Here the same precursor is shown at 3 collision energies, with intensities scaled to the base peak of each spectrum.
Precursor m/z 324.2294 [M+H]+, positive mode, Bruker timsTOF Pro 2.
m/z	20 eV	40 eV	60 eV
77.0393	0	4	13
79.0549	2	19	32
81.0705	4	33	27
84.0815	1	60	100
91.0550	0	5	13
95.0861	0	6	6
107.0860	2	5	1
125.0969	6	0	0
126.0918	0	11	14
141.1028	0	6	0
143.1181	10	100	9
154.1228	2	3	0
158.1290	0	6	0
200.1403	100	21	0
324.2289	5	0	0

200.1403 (C9H18N3O2+) rules the low-energy spectrum, and 84.0815 (C5H10N+) rules the high-energy one.
FRAGMENTS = 200.1403 C9H18N3O2+; 143.1181 C7H15N2O+; 126.0918 C7H12NO+; 91.0550 C7H7+; 84.0815 C5H10N+; 81.0705 C6H9+; 79.0549 C6H7+; 77.0393 C6H5+
FORMULA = C17H29N3O3
SMILES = CC(=O)NC1CCCN(C(=O)CNC2(C3CC3)CCOCC2)C1
